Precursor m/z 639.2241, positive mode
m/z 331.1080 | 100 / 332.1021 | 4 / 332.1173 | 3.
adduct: [2M+Na]+
formula: C15H17FN2O4
rdbe: 8
instrument: Bruker timsTOF Pro 2
collision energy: 40 eV
ccs: 247.0
